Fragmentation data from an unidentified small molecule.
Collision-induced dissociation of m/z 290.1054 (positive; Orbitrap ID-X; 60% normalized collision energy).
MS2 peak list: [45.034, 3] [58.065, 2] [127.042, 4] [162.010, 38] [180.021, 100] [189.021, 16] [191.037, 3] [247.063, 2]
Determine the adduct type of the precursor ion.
[M+H]+
Suggest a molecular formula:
C15H16ClN3O
Functional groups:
amide, tertiary amine, benzene ring, pyridine, piperazine, aryl chloride
SMILES:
CN1CCN(C(=O)c2cc(Cl)c3ccccc3n2)CC1
